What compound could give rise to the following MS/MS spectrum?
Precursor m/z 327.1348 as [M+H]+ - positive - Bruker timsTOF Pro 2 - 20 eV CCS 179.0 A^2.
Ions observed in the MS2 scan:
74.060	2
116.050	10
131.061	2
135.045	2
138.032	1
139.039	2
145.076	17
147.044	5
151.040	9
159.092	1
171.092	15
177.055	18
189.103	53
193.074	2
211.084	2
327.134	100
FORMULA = C18H18N2O4
SMILES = N#Cc1cccc(CNCC(O)COc2ccc3c(c2)OCO3)c1
